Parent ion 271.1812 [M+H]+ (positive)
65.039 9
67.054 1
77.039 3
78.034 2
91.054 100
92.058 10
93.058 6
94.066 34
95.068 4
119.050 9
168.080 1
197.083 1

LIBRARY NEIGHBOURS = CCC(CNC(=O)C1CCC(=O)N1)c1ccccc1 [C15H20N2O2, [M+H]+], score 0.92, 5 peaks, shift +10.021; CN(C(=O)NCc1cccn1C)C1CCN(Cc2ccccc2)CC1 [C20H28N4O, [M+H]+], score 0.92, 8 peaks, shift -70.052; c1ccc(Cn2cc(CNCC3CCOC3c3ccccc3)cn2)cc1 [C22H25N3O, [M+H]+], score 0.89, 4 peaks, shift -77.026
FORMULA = C17H22N2O
FRAGMENTS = 119.050 C8H7O+; 94.066 C6H8N+; 93.058 C6H7N+; 91.054 C7H7+; 65.039 C5H5+
SMILES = Cc1cccc(C(=O)NC(C)CCc2cccn2C)c1
INSTRUMENT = Bruker timsTOF Pro 2
COLLISION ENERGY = 60 eV
CCS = 165.9
